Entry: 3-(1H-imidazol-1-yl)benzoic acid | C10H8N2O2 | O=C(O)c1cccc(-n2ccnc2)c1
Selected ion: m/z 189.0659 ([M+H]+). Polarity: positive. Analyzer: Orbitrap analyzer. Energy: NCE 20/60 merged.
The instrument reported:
(42.0337,0.030), (65.0383,0.085), (91.0540,0.322), (104.0493,0.056), (116.0494,0.037), (117.0572,0.109), (118.0650,0.050), (134.0600,0.035), (143.0604,0.073), (145.0761,0.024), (148.0394,0.028), (189.0660,1.000)
